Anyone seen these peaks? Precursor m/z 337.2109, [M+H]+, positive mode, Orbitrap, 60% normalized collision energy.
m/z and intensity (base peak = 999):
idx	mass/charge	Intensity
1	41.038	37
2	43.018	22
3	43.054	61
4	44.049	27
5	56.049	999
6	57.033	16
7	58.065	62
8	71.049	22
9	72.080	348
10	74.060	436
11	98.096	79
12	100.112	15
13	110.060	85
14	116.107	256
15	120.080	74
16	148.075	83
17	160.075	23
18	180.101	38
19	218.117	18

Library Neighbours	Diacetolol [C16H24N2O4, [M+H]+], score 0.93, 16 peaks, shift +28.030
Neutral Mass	336.2049
Candidate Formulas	C18H31ClF2O (+1.4 ppm), C17H31F2O2P (+1.9 ppm), C16H30F2N2OS (-3.2 ppm), C18H28N2O4 (-3.8 ppm), C21H30ClF (+4.8 ppm); 11 CHNOPSFCl formulas within 5 ppm
Formula	C18H28N2O4
Fragments	74.060 C3H8NO+; 72.080 C4H10N+; 56.049 C3H6N+
Class	Organooxygen compounds / Carbonyl compounds
Smiles	C(C)(C)NCC(O)COc1ccc(NC(=O)CCC)cc1C(C)=O
Name	acebutolol
